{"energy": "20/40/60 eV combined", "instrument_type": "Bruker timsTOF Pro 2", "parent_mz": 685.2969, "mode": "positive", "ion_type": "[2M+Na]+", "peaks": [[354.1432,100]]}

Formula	C17H21N3O4
Fragments	354.1432 C17H21N3NaO4+
